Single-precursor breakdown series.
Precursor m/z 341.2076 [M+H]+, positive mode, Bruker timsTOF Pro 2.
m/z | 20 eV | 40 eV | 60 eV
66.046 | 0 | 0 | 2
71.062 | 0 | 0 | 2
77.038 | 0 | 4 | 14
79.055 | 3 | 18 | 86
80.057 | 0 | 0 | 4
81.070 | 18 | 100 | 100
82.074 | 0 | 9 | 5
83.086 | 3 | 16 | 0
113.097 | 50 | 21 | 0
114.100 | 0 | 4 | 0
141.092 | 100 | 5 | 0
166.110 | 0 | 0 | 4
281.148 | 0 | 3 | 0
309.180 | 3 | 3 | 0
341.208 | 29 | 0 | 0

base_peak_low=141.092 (C8H13O2+); base_peak_high=81.070 (C6H9+)
Q: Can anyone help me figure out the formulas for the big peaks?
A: 141.092 C8H13O2+, 113.097 C7H13O+, 83.086 C6H11+, 81.070 C6H9+, 79.055 C6H7+, 77.038 C6H5+
Q: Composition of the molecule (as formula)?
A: C17H28N2O5
Q: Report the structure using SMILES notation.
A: COCCC1(C(=O)N2CCN(C3(C(=O)O)CCOC3)CC2)CCC1
